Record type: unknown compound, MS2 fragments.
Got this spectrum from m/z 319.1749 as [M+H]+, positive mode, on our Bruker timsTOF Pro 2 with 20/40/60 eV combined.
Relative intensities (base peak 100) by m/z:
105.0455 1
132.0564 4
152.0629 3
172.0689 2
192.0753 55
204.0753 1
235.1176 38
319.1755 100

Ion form [M+H]+; neutral M computed as 319.1749 - 1.0073 = 318.1676.
Candidates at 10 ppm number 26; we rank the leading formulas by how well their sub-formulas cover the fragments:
C9H19FN10O2 -0.1 ppm, 100%
C14H21F3N4O +2.8 ppm, 100%
C12H18N10O +3.5 ppm, 100%
C17H20F2N4 +6.4 ppm, 100%
C16H22N4O3 -4.9 ppm, 98%
On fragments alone C14H21F3N4O and C12H18N10O are a draw. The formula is C14H21F3N4O (+2.8 ppm, RDBE 5).
Candidate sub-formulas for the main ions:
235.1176 C9H14F3N4+, loss of C5H8O
192.0753 C7H9F3N3+, loss of C7H13NO
Portions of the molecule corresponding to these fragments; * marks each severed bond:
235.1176 *N(C)Cc1nnc2n1CCCC2C(F)(F)F
192.0753 *c1nnc2n1CCCC2C(F)(F)F
Compound: CCCCC(=O)N(C)Cc1nnc2n1CCCC2C(F)(F)F; Formula: C14H21F3N4O
